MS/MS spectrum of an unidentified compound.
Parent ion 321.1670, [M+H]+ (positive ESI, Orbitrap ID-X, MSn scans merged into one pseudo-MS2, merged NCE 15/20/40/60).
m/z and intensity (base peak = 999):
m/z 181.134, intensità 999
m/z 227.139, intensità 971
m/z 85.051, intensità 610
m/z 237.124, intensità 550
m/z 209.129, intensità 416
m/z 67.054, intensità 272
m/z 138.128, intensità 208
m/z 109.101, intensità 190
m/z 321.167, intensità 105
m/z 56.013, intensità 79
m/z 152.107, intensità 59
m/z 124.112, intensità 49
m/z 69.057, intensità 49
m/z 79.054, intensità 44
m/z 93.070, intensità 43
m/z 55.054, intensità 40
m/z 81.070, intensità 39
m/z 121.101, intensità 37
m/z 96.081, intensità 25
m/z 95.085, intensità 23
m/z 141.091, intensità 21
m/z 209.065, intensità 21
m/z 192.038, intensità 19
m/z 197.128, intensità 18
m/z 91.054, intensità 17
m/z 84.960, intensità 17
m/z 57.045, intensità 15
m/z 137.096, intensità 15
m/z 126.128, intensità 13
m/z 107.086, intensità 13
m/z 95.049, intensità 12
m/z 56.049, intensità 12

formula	C14H20N6O3
smiles	CCC1CCC2(CC1)NC(=O)N(CC(=O)Nc1ncn[nH]1)C2=O
